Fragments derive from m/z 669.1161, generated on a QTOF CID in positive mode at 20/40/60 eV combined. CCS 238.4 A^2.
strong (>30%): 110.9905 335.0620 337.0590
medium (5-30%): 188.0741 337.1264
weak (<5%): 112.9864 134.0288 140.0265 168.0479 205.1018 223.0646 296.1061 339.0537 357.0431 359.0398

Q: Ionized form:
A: [2M+H]+
Q: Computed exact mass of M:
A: 334.0543
Q: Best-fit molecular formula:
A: C16H15ClN2O2S
Q: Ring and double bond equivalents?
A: 10
Q: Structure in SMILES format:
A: CN(C(=O)c1ccsc1)C1CCN(c2ccccc2Cl)C1=O
